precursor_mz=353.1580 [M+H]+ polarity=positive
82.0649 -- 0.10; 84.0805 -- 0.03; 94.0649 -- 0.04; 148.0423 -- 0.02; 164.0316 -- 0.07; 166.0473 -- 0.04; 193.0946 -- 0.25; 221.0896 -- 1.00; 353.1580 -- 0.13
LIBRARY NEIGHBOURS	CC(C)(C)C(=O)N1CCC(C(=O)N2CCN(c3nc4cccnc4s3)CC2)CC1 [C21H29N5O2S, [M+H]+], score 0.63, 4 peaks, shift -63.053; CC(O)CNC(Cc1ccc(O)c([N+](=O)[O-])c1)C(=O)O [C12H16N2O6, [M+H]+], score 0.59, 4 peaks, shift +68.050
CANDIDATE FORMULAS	C9H23F3N6O3S (+0.8 ppm), C17H19F3N4O (-1.1 ppm), C16H23F3O5 (+2.7 ppm), C12H22F2N6O2S (+4.0 ppm), C14H29ClN4S2 (-4.2 ppm); 29 CHNOPSFCl formulas within 5 ppm
FORMULA	C17H19F3N4O
GROUPS	lactam; tertiary amine; benzene ring; imidazole; trifluoromethyl
SMILES	Cc1nc2ccccc2n1C1CN(C2CCN(CC(F)(F)F)C2=O)C1
INSTRUMENT	Orbitrap ID-X
COLLISION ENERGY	NCE 30
